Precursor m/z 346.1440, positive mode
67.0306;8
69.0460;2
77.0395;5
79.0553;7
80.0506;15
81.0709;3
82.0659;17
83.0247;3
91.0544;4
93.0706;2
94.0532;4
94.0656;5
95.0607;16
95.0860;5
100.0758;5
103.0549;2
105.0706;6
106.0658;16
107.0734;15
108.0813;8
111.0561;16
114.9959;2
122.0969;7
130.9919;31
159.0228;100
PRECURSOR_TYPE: [M+H]+. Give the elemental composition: C14H23N3O5S. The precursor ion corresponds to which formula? C14H24N3O5S+. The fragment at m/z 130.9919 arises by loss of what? C11H21NO3. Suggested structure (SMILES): CCn1cc(S(=O)(=O)N2CCC(O)(C(C)(C)C(=O)O)CC2)cn1. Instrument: Bruker timsTOF Pro 2. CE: 60 eV. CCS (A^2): 178.4.
